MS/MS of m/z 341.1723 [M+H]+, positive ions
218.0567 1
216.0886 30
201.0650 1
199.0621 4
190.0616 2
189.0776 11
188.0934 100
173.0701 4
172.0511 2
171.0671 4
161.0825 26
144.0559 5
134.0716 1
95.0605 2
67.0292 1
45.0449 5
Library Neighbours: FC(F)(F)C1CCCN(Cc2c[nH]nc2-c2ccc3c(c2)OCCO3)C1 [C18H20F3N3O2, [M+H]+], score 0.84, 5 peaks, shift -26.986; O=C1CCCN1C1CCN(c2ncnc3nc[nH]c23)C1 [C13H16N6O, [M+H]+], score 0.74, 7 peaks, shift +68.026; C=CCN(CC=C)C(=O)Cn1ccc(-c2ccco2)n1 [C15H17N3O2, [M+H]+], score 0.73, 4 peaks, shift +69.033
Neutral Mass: 340.1648
Formula: C17H20N6O2
Smiles: N1C(=O)c2c(C)cc(Nc3cc(N)ncn3)c(=O)n2C12CCCCC2
Name: Tomivosertib
Instrument: Orbitrap ID-X
Collision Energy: NCE 60%
